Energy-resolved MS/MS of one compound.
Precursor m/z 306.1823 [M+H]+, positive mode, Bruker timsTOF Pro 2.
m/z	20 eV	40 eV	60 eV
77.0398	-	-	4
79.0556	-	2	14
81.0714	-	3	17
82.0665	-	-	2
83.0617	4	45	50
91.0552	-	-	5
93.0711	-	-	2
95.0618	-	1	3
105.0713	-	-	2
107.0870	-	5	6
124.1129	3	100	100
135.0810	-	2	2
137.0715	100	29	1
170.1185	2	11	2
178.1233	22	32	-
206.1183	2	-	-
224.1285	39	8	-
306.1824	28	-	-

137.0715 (C7H9N2O+) rules the low-energy spectrum, and 124.1129 (C8H14N+) rules the high-energy one.
FRAGMENTS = 224.1285 C12H18NO3+; 178.1233 C11H16NO+; 170.1185 C9H16NO2+; 137.0715 C7H9N2O+; 124.1129 C8H14N+; 83.0617 C4H7N2+; 81.0714 C6H9+; 79.0556 C6H7+
FORMULA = C16H23N3O3
SMILES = O=C(O)C1CC2CCCCC2N1C(=O)CCn1cc(C)cn1
